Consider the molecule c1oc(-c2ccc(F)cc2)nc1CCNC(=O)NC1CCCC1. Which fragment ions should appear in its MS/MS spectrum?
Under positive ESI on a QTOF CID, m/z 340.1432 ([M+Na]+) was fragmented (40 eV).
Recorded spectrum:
peaks = [(109.077,10),(121.039,24,"C6H5N2O+"),(131.075,35),(132.075,18),(144.081,20,"C10H10N+"),(144.088,8),(145.085,12),(146.096,35,"C10H12N+"),(146.106,7),(147.102,18),(151.125,15),(161.072,11),(172.076,100,"C11H10NO+"),(194.126,10),(194.130,7)]
